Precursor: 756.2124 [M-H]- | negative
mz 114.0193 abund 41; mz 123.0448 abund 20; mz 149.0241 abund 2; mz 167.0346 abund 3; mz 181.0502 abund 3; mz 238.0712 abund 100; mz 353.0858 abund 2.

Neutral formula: C36H39NO17
Precursor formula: C36H38NO17-
Main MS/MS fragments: 238.0712 C11H12NO5-, 123.0448 C7H7O2-, 114.0193 C4H4NO3-
Neutral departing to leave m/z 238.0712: C25H26O12
Structure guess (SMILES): COc1cc(C)c(C(=O)Oc2cc(C)c(C(=O)Oc3cc(C)c(C(=O)NC(C)C(=O)O)c(O)c3)c(OC3OC(CO)C(O)C(O)C3OC(C)=O)c2)c(O)c1
Title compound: Amidepsine I
Instrument: Orbitrap ID-X
Which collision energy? NCE 30
